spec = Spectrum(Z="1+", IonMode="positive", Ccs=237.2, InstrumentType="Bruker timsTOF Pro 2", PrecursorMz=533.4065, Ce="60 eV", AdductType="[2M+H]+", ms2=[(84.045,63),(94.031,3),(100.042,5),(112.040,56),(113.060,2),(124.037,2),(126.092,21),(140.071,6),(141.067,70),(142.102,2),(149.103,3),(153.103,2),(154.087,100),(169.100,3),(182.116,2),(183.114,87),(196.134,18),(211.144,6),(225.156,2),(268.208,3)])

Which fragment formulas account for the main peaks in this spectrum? 183.114 C9H15N2O2+, 154.087 C8H12NO2+, 141.067 C6H9N2O2+, 112.040 C5H6NO2+, 84.045 C4H6NO+. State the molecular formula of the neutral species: C15H26N2O2. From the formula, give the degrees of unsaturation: 4. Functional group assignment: amide, lactam. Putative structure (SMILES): CC(C)N1CC(C(=O)N2CC(C)(C)C2(C)C)CC1=O.
